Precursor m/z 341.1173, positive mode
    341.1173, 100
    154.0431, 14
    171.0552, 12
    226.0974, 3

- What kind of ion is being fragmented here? [M+H]+
- What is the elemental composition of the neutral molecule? C16H16N6OS
- PRECURSOR_FORMULA: C16H17N6OS+
- Which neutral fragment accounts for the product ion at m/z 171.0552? C6H10N4S
- Deduced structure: Cc1nnc(N2CC(NC(=O)c3cccc(-n4cccn4)c3)C2)s1
- Instrument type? Orbitrap ID-X
- Which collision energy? 20% (normalized)
